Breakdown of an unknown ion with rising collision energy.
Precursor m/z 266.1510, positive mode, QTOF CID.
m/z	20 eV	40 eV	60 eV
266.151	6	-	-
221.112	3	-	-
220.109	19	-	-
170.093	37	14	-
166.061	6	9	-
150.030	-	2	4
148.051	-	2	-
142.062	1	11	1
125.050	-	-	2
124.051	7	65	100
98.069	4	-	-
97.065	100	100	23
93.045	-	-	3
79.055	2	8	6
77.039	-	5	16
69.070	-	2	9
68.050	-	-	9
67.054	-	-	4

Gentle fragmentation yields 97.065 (C6H9O+) as the main ion, while stronger fragmentation makes 124.051 (C5H6N3O+) the main ion.
1. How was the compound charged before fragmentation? [M+H]+
2. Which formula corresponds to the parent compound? C13H19N3O3
3. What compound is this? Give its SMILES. CCOC(=O)c1cn(C)nc1NC(=O)C1CC1(C)C
4. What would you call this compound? ethyl 3-[(1S)-2,2-dimethylcyclopropaneamido]-1-methyl-1H-pyrazole-4-carboxylate
